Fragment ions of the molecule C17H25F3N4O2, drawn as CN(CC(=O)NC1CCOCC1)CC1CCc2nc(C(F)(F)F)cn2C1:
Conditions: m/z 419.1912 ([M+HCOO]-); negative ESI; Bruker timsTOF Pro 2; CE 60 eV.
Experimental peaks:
126.022, 9%; 148.025, 100% = C5H3F3N2-; 154.055, 3%; 159.094, 4%; 161.033, 20% = C6H4F3N2-; 180.069, 5%; 201.064, 7% = C9H8F3N2-; 201.111, 2%; 203.080, 14% = C9H10F3N2-; 208.086, 7%; 218.075, 3%; 220.087, 4%; 228.078, 3%; 233.086, 3%; 234.106, 2%; 246.120, 12% = C11H15F3N3-; 246.125, 3%; 255.161, 3% = C15H19N4-; 272.097, 3%; 298.140, 4%
CCS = 198.8
